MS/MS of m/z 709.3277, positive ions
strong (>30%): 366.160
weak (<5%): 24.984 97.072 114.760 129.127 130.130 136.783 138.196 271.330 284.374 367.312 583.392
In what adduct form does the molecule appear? [2M+Na]+. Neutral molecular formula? C19H22FN3O2. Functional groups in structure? amide, benzene ring, imidazole, aryl fluoride. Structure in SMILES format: Cn1ccnc1C1OCCCC1C(=O)N1CCc2cc(F)ccc2C1. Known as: 6-fluoro-2-[(2R,3R)-2-(1-methyl-1H-imidazol-2-yl)oxane-3-carbonyl]-1,2,3,4-tetrahydroisoquinoline. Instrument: Bruker timsTOF Pro 2. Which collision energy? 20 eV. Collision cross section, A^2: 256.9.
